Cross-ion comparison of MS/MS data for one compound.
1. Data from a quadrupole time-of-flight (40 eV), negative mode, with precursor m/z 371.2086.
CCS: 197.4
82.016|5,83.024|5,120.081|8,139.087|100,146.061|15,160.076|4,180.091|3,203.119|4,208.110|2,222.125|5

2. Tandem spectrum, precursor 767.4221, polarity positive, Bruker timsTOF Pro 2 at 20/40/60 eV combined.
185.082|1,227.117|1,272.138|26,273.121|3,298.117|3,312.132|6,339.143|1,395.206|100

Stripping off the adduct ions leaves 372.2159 from 371.2086 as [M-H]-; 372.2164 from 767.4221 as [2M+Na]+.
1. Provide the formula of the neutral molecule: C20H28N4O3
2. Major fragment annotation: from the [M-H]- precursor, 146.061 C9H8NO-; 139.087 C7H11N2O-; 120.081 C8H10N-; 83.024 C3H3N2O-; 82.016 C3H2N2O-
3. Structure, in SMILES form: CCc1ccccc1NC(=O)CN(C)CC(=O)Nc1cc(C(C)(C)C)no1
4. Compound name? N-(3-tert-butyl-1,2-oxazol-5-yl)-2-({[(2-ethylphenyl)carbamoyl]methyl}(methyl)amino)acetamide
